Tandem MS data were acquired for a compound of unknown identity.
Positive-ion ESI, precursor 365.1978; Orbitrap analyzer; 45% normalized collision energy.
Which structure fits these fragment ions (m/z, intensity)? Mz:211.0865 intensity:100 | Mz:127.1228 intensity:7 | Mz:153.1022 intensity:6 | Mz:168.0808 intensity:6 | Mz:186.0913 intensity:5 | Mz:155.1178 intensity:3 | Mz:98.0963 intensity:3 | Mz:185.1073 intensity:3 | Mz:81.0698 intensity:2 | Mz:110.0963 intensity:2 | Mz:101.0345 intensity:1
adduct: [M+H]+
formula: C21H24N4O2
smiles: Cc1nc(NC(=O)N2CC(=O)NC3CCCCC32)ccc1-c1ccccc1
